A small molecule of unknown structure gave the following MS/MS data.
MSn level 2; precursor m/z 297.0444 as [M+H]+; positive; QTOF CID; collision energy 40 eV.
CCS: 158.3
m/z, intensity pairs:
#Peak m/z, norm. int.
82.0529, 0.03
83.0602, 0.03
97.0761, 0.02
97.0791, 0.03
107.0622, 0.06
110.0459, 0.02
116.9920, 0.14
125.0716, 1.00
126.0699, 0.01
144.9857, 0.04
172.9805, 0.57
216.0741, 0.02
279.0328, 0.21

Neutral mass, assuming [M+H]+: 297.0444 - 1.0073 = 296.0371 Da.
Formula: C13H10ClFN2O3, +2.5 ppm, RDBE 9 (one of 69 candidates at 10 ppm).
Assigned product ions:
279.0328 C13H9ClFN2O2+, loss of water (H2O)
172.9805 C7H3ClFO2+, loss of C6H8N2O
144.9857 C6H3ClFO+, loss of C7H8N2O2
116.9920 C5H3ClF+, loss of C8H8N2O3
Observed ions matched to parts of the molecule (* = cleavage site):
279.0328 *c1c(Cl)cc(F)cc1C(=O)Nc1cccn(C)c1=O
172.9805 *C(=O)c1cc(F)cc(Cl)c1O
144.9857 *c1cc(F)cc(Cl)c1O
ID: Cn1cccc(NC(=O)c2cc(F)cc(Cl)c2O)c1=O  FORMULA: C13H10ClFN2O3
